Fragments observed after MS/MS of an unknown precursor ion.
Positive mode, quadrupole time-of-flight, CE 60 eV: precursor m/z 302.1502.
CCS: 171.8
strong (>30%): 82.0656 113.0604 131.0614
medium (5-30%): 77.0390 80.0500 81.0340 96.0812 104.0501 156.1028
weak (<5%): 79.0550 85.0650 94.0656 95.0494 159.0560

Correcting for [M+H]+, the parent compound comes out at 302.1502 - 1.0073 = 301.1429 Da.
With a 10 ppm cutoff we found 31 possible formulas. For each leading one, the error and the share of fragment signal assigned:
C16H19N3O3 +0.9 ppm, 100%
C9H19N9OS -1.3 ppm, 85%
C10H20N7O2P +4.4 ppm, 99%
C9H16FN9O2 +6.1 ppm, 99%
Highest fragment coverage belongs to C16H19N3O3, which deviates by +0.9 ppm and has RDBE 9.
Given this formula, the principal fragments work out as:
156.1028 C8H14NO2+, loss of C8H6N2O
131.0614 C8H7N2+, loss of C8H13NO3
113.0604 C6H9O2+, loss of C10H11N3O
82.0656 C5H8N+, loss of C11H12N2O3
80.0500 C5H6N+, loss of C11H14N2O3
Product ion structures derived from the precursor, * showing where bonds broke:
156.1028 *CC(=O)N1CCC(C(*)=O)CC1
131.0614 *Cn1cnc2ccccc21
82.0656 *C1CCN(*)CC1
80.0500 *C1CCN(*)CC1
Answer: C16H19N3O3, c12ccccc1ncn2CC(=O)N1CCC(C(=O)OC)CC1
